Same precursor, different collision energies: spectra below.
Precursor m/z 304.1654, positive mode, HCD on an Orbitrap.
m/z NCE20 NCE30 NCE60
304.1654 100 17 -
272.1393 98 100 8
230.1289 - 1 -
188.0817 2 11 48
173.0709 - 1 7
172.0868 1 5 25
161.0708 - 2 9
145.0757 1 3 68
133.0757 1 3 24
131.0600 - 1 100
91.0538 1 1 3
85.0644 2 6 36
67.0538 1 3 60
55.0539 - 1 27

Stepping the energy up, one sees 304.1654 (C16H22N3O3+) lose its lead to 131.0600 (C8H7N2+).
- In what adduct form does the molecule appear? [M+H]+
- Annotate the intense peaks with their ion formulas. 272.1393 C15H18N3O2+; 188.0817 C10H10N3O+; 172.0868 C10H10N3+; 145.0757 C9H9N2+; 133.0757 C8H9N2+; 131.0600 C8H7N2+; 85.0644 C5H9O+; 67.0538 C5H7+
- Proposed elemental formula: C16H21N3O3
- Write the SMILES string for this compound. COCc1nc2ccccc2n1CC(=O)NCC1CCCO1
